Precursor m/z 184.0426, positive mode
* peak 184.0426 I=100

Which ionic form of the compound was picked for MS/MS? [M+H]+. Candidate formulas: C8H9NO2S (-0.4 ppm), C6H3F2N5 (-1.8 ppm). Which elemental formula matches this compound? C8H9NO2S. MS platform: Orbitrap ID-X. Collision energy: NCE 20%.
